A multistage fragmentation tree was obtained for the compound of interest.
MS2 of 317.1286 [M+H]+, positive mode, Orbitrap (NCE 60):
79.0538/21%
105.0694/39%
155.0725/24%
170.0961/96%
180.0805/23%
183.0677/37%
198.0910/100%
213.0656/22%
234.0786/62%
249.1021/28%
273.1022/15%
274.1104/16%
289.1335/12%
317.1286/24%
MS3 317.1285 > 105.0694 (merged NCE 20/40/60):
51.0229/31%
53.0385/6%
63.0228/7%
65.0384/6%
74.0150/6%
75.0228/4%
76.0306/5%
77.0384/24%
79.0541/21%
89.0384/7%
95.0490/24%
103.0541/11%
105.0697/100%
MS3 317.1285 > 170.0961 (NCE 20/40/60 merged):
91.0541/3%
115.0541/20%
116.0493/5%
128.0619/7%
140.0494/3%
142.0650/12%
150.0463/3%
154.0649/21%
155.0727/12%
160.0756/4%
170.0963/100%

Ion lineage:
C20H17N2O2+ -(C12H8N2O2)-> C8H9+
- What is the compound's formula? C20H16N2O2
- Tentative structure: Cc1ccc(-n2c(-c3ccco3)nc3ccccc3c2=O)c(C)c1
